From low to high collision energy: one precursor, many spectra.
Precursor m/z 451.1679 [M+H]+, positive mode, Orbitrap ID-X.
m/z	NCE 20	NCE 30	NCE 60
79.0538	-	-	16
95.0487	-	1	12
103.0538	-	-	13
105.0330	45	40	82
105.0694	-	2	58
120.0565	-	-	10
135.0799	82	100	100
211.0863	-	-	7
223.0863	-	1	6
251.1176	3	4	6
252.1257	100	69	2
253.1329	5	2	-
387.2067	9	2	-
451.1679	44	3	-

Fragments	135.0799 C9H11O+; 105.0694 C8H9+; 105.0330 C7H5O+; 103.0538 C8H7+; 95.0487 C6H7O+; 79.0538 C6H7+
Formula	C25H26N2O4S
Smiles	COc1ccc(CCS(=O)(=O)Nc2ccc3c(c2)N(C(=O)c2ccccc2)CCC3)cc1
